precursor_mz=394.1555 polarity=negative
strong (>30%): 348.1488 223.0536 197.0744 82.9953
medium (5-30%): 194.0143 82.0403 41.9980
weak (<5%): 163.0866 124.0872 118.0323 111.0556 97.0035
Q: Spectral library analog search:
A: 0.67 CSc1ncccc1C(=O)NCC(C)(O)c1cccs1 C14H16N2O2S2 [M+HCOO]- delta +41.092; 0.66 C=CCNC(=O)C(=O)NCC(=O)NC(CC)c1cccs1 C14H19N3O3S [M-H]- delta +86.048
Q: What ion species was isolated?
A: [M+HCOO]-
Q: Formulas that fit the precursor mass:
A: C16H23N5O2S (+0.1 ppm), C14H17F2N9 (-0.6 ppm), C24H19N3 (-1.7 ppm), C11H26F3N5S2 (-2.5 ppm), C11H23F4N5OS (+3.9 ppm); 26 CHNOPSFCl formulas within 5 ppm
Q: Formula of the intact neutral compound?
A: C16H23N5O2S
Q: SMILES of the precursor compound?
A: CCCn1nccc1NC(=O)NC(CC)C(=O)NCc1cccs1
Q: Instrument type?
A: Orbitrap ID-X
Q: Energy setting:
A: merged NCE 15/20/60
